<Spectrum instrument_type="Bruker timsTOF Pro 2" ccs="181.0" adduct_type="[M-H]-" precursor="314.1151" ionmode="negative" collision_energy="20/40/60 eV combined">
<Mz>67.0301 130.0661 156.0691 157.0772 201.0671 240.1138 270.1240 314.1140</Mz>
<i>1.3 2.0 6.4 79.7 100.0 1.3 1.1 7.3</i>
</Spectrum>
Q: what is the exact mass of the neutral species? 315.1219
Determine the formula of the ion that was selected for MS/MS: C16H16N3O4-
Which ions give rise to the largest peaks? 157.0772 C10H9N2-; 156.0691 C10H8N2-
Fragment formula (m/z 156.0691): C10H8N2-
Which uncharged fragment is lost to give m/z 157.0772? C6H7NO4
Proposed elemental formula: C16H17N3O4
How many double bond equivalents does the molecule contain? 10
Functional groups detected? carboxylic acid, amide, benzene ring, morpholine, pyrazole
Structure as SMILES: Cc1cc(C(=O)N2CCOCC2C(=O)O)ccc1-n1cccn1
